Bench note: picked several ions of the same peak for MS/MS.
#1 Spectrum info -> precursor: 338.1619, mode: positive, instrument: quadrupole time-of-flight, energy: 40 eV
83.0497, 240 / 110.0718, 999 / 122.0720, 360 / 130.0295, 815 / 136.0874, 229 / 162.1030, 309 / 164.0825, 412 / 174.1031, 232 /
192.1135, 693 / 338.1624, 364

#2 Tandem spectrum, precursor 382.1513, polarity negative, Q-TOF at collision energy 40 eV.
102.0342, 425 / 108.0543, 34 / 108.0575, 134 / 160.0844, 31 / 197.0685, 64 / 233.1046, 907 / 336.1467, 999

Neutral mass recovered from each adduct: 337.1546 from 338.1619 as [M+H]+; 337.1531 from 382.1513 as [M+HCOO]-.
Molecular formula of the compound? C18H19N5O2. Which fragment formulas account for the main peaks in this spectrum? from the [M+HCOO]- precursor, 336.1467 C18H18N5O2-; 233.1046 C11H13N4O2-; 108.0575 C5H6N3-; 102.0342 C7H4N-. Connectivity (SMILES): Cc1nccc(NC2COCCC2NC(=O)c2ccc(C#N)cc2)n1.
